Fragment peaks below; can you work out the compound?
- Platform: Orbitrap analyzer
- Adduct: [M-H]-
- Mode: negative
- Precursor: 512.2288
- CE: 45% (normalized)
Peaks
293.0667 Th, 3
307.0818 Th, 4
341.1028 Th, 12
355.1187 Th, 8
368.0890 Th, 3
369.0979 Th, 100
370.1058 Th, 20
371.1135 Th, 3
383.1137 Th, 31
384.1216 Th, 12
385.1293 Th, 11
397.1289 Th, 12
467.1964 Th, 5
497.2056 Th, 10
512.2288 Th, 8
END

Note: [M-H]- assumed; M = 512.2288 + 1.0073 = 513.2361 Da.
With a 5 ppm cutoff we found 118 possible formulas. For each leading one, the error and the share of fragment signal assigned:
C23H42Cl2FN3O2S +0.4 ppm, 99%
C28H34F2N3O2P +0.8 ppm, 99%
C29H31N5O4 -3.0 ppm, 100%
Candidate C29H31N5O4 preferred (-3.0 ppm, RDBE 17); candidates such as C28H34F2N3O2P achieve the same coverage only with more heteroatom kinds.
Assigned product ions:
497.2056 C28H27N5O4-, loss of a methyl radical (CH3)
397.1289 C23H17N4O3-, loss of C6H13NO
385.1293 C22H17N4O3-, loss of C7H13NO
383.1137 C22H15N4O3-, loss of C7H15NO
369.0979 C21H13N4O3-, loss of C8H17NO
355.1187 C21H15N4O2-, loss of C8H15NO2
341.1028 C20H13N4O2-, loss of C9H17NO2
Fragment-to-structure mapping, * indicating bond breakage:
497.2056 *Oc1cc2c(Nc3ccc(NC(=O)c4ccccc4)cc3)ncnc2cc1OCCCN1CCOCC1
397.1289 *COc1cc2ncnc(Nc3ccc(NC(=O)c4ccccc4)cc3)c2cc1OC
385.1293 *Oc1cc2ncnc(Nc3ccc(NC(=O)c4ccccc4)cc3)c2cc1OC
383.1137 *Oc1cc2ncnc(Nc3ccc(NC(=O)c4ccccc4)cc3)c2cc1OC
The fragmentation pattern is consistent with COc1cc2c(Nc3ccc(NC(=O)c4ccccc4)cc3)ncnc2cc1OCCCN1CCOCC1, formula C29H31N5O4.
